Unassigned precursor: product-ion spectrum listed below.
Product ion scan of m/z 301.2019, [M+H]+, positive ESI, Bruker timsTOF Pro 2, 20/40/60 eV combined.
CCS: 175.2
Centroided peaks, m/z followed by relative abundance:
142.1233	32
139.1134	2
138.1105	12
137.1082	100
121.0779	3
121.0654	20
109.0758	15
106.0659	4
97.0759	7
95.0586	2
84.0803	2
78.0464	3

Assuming [M+H]+, subtracting the adduct gives 301.2019 - 1.0073 = 300.1946 Da for the neutral.
formula_candidates=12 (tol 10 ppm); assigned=C17H24N4O; error=-1.3 ppm; rdbe=8
Reading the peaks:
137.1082 C8H13N2+, loss of C9H12N2O
121.0654 C8H9O+, loss of C9H16N4
109.0758 C6H9N2+, loss of C11H16N2O
106.0659 C7H8N+, loss of C10H17N3O
97.0759 C5H9N2+, loss of C12H16N2O
Possible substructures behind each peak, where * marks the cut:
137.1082 *Cc1cn(C)nc1C(C)C
121.0654 *C(=O)C(*)c1ccccc1
106.0659 *C(N)c1ccccc1
97.0759 *Cc1cn(C)nc1*
Answer: C17H24N4O, NC(C(=O)N(C)Cc1cn(C)nc1C(C)C)c1ccccc1
